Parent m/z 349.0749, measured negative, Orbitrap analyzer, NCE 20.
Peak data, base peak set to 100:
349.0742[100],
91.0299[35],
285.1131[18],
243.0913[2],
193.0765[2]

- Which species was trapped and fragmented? [M-H]-
- Formula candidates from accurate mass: C17H18O6S (-0.7 ppm), C11H17F3O9 (-0.8 ppm), C18H14N4O2S (-4.5 ppm), C9H16FN8O2PS (-4.8 ppm); 58 CHNOPSFCl formulas within 5 ppm
- Which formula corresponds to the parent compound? C18H14N4O2S
- Assign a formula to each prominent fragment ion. 91.0299 C5H3N2-
- Structure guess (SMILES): N#Cc1ccc(-c2ccc(S(=O)(=O)Nc3cccc(N)n3)cc2)cc1
